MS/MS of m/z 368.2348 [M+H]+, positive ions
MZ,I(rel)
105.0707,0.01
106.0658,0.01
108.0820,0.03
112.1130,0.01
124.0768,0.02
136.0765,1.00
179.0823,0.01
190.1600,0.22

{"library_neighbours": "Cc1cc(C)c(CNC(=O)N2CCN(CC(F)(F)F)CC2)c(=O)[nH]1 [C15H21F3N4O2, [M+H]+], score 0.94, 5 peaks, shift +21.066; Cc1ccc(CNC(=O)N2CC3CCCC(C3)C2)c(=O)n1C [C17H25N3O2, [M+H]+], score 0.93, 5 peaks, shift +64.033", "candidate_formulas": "C17H32F3N3S (+1.7 ppm), C17H35FNO4P (-3.4 ppm), C22H29N3O2 (+4.2 ppm), C14H28F3N7O (-8.8 ppm), C17H38NO3PS (-9.5 ppm); 32 CHNOPSFCl formulas within 10 ppm", "formula": "C22H29N3O2", "smiles": "Cc1ccc(CNC(=O)N2CCCC(C)(c3ccccc3)CC2)c(=O)n1C", "instrument": "Bruker timsTOF Pro 2", "collision_energy": "40 eV"}
